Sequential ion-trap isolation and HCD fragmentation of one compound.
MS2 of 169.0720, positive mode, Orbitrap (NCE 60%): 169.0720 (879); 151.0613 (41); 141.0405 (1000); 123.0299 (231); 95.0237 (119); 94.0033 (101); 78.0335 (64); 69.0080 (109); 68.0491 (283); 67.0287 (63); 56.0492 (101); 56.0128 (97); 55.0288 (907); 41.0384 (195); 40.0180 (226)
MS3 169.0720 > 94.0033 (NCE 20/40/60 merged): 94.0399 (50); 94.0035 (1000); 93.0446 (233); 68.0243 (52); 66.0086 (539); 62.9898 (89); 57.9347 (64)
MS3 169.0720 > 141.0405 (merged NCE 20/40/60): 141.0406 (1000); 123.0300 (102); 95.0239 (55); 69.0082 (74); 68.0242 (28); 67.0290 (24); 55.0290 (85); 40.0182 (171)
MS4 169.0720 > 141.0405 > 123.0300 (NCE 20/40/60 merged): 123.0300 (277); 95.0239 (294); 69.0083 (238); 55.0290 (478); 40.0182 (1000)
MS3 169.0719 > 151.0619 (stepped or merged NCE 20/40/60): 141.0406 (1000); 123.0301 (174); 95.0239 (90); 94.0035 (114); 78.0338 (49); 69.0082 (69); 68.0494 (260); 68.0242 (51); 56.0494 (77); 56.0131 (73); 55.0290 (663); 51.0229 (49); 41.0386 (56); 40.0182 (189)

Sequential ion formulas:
C6H9N4O2+ -(C3H9NO)-> C3N3O+
C6H9N4O2+ -(C2H4)-> C4H5N4O2+ -(H2O)-> C4H3N4O+
C6H9N4O2+ -(H2O)-> C6H7N4O+
Fragmented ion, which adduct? [M+H]+
Give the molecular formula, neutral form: C6H8N4O2
Candidate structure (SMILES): O=C(O)C1=NC2=NCCCN2N1
